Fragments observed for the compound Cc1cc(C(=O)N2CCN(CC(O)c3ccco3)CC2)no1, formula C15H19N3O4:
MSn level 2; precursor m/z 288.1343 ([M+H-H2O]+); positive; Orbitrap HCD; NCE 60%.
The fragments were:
   mass/charge         height
       43.0180             25
       70.0652             23
       80.0497             34
       82.0655             18
       95.0131             27
       95.0495             17
      106.0655             22
      128.0347            100
      162.0558             23
      179.0823             23
